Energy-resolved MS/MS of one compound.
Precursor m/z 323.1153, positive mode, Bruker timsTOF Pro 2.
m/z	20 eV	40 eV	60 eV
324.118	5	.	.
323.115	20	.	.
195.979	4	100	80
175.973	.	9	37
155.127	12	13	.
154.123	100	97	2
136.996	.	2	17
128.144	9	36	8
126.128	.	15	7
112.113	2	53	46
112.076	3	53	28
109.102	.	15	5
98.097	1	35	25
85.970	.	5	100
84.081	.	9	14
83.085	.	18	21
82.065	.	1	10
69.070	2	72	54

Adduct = [M+H]+
Fragments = 195.979 C4HF3N3OS+; 175.973 C4F2N3OS+; 154.123 C9H16NO+; 128.144 C8H18N+; 126.128 C8H16N+; 112.113 C7H14N+; 112.076 C6H10NO+; 109.102 C8H13+
Formula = C12H17F3N4OS
Smiles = CC(C)C1CCN(C(=O)Nc2nnc(C(F)(F)F)s2)CC1
